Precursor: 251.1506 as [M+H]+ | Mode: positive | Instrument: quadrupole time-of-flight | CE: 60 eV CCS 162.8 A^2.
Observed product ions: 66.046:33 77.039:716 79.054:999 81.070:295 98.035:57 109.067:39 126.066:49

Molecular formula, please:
C12H18N4O2
Molecular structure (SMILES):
CC1CC2(C(=O)NCCCc3nc(=O)[nH][nH]3)CC12
